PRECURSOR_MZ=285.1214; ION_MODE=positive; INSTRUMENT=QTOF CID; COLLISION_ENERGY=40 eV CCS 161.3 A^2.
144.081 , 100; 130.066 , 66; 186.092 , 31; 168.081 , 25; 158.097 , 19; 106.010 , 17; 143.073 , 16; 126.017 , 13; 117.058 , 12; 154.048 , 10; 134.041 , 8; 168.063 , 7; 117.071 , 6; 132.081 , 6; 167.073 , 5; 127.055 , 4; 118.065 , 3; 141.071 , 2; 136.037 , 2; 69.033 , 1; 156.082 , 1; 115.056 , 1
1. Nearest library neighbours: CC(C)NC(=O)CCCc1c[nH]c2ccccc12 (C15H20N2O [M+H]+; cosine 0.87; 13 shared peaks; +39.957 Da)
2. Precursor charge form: [M+H]+
3. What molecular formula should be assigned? C14H15F3N2O
4. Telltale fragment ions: 130.066 = indolylmethyl (quinolinium)
5. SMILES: O=C(CCCc1c[nH]c2ccccc12)NCC(F)(F)F
